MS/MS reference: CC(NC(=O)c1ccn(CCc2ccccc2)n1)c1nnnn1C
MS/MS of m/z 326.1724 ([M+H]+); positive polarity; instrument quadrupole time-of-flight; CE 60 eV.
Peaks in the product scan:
105.070, 100 <C8H9+>
103.054, 18 <C8H7+>
79.054, 17 <C6H7+>
77.039, 15 <C6H5+>
95.025, 4 <C4H3N2O+>
131.050, 3
